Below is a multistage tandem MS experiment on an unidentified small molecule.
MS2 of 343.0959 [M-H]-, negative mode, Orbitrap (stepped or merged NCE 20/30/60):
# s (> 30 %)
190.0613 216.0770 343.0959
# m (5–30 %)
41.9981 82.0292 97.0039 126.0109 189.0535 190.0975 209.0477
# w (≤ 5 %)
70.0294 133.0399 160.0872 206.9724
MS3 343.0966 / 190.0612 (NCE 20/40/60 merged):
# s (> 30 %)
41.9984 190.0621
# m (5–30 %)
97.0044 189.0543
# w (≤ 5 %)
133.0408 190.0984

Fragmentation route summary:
C17H16ClN4O2-, minus C8H8ClN gives C9H8N3O2-
Based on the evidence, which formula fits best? C17H17ClN4O2
Predicted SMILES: O=C(CN1CCN(c2cccc(Cl)c2)C1=O)NCc1cccnc1
